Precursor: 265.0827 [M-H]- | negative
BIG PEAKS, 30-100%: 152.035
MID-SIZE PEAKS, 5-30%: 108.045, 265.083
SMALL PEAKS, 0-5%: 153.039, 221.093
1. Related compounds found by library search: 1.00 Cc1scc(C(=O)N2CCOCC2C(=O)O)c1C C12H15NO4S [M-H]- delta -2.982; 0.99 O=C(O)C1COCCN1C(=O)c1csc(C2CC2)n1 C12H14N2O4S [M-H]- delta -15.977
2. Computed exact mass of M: 266.0903
3. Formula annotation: C12H14N2O5
4. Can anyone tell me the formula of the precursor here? C12H13N2O5-
5. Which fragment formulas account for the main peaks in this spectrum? 152.035 C7H6NO3-, 108.045 C6H6NO-
6. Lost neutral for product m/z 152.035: C5H7NO2
7. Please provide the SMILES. O=C(O)C1COCCN1C(=O)c1coc(C2CC2)n1
8. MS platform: Bruker timsTOF Pro 2
9. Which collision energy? 20 eV
10. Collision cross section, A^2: 166.1
